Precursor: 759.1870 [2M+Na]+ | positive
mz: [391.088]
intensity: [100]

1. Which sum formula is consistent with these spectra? C17H15F3N2O4
2. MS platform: Bruker timsTOF Pro 2
3. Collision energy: 40 eV
4. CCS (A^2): 255.1
